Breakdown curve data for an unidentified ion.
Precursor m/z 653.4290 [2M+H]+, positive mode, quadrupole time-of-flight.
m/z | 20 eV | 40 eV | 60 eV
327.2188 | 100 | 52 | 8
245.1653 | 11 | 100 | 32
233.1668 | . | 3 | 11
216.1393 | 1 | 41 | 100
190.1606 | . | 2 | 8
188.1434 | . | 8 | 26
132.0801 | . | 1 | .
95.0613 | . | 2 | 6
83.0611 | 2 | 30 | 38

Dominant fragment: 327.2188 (C19H27N4O+) at low energy, 216.1393 (C14H18NO+) at high energy.
{"fragments": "327.2188 C19H27N4O+, 245.1653 C15H21N2O+, 233.1668 C14H21N2O+, 216.1393 C14H18NO+, 188.1434 C13H18N+, 83.0611 C4H7N2+", "formula": "C19H26N4O", "smiles": "Cc1n[nH]cc1CNC(=O)N1CCC(C)(C)C(c2ccccc2)C1", "name": "4,4-dimethyl-N-[(3-methyl-1H-pyrazol-4-yl)methyl]-3-phenylpiperidine-1-carboxamide"}
